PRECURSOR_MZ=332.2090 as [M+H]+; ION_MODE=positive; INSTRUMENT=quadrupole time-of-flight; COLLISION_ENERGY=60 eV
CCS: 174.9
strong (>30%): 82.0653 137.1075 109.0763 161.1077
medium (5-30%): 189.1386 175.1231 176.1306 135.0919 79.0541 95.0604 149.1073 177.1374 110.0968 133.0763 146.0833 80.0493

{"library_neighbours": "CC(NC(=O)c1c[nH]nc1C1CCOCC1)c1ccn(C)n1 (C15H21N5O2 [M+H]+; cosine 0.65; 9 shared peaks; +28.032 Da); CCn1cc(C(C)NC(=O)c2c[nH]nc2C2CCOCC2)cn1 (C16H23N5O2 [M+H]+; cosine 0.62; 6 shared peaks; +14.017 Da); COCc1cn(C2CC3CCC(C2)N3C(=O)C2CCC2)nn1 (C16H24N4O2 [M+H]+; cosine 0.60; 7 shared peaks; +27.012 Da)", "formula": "C17H25N5O2", "fragments": "189.1386 C12H17N2+; 176.1306 C11H16N2+; 175.1231 C11H15N2+; 161.1077 C10H13N2+; 137.1075 C8H13N2+; 135.0919 C8H11N2+; 109.0763 C6H9N2+; 82.0653 C5H8N+", "groups": "methoxy, tertiary amine, pyrrolidine, imidazole", "smiles": "COCc1nc(CN2CCCC2c2nc3c(n2C)CCCC3)no1"}
